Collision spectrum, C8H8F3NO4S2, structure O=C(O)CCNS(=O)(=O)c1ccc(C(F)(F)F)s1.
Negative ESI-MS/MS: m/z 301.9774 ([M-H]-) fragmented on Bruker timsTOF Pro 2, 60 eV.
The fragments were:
-----
moz:77.9661 rel:100
moz:110.9708 rel:3
moz:130.9770 rel:7
moz:150.9833 rel:24
-----
